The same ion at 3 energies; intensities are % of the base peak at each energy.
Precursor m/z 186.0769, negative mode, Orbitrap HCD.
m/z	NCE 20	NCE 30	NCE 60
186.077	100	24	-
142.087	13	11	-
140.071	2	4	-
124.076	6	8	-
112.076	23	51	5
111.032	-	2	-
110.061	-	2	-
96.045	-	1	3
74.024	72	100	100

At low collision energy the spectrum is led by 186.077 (C8H12NO4-); at high energy, 74.024 (C2H4NO2-) takes over.
Question: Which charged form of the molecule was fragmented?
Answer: [M-H]-
Question: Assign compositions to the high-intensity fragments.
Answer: 142.087 C7H12NO2-; 112.076 C6H10NO-; 74.024 C2H4NO2-
Question: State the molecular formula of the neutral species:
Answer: C8H13NO4
Question: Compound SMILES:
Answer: O=C(O)CNC(=O)C1CCOCC1
